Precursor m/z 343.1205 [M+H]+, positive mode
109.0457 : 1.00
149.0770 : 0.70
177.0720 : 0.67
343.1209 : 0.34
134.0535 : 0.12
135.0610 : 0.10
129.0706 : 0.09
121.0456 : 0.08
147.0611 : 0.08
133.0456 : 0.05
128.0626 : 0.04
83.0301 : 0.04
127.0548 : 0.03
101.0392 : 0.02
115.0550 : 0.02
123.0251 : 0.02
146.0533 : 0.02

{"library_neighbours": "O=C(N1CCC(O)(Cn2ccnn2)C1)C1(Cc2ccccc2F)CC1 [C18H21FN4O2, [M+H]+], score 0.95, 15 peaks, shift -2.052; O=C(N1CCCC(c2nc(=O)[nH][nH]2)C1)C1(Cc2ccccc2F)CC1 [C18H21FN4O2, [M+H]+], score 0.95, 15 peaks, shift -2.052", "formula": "C17H15FN4O3", "fragments": "149.0770 C10H10F+; 147.0611 C10H8F+; 135.0610 C9H8F+; 121.0456 C8H6F+; 109.0457 C7H6F+", "diagnostic_ions": "109.0457 = fluorobenzyl", "smiles": "O=c1[nH]c(=O)c(-c2noc(C3(Cc4ccc(F)cc4)CC3)n2)cn1C", "instrument": "Bruker timsTOF Pro 2", "collision_energy": "20/40/60 eV combined", "ccs": "176.0"}
